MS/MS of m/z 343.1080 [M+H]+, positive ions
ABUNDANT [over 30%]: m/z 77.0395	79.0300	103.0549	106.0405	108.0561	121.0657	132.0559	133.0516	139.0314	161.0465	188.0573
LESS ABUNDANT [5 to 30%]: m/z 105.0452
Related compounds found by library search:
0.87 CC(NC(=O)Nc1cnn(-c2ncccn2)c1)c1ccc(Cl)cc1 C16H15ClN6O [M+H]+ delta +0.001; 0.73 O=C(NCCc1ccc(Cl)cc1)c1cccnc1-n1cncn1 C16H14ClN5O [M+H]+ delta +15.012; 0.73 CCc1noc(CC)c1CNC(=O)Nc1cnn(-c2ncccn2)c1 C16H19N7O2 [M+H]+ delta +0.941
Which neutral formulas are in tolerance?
C15H19ClF4O2 (-0.7 ppm), C13H15F5N2O3 (+1.3 ppm), C16H15ClN6O (+3.3 ppm), C9H11F5N8O (+9.1 ppm); 89 CHNOPSFCl formulas within 10 ppm
Molecular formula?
C16H15ClN6O
Can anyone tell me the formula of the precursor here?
C16H16ClN6O+
Diagnostic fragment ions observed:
77.0395 = phenyl
Give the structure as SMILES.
Cc1ccc(Cl)cc1CNC(=O)Nc1cnn(-c2ncccn2)c1
Common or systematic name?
1-[(5-chloro-2-methylphenyl)methyl]-3-[1-(pyrimidin-2-yl)-1H-pyrazol-4-yl]urea
MS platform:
Bruker timsTOF Pro 2
Which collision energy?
60 eV
Collision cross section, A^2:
184.1
